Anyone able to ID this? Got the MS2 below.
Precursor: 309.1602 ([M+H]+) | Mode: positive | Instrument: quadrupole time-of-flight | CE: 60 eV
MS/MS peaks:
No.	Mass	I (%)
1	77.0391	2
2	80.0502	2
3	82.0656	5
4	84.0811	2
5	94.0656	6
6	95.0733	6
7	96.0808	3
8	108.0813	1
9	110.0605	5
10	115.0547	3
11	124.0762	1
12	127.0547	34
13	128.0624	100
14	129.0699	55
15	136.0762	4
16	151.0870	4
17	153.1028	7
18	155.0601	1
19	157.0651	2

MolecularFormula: C19H20N2O2
Functional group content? amide; benzene ring; piperidine
Suggested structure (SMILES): O=C(C1C2Cc3ccccc3C21)N1CCC(c2ncco2)CC1
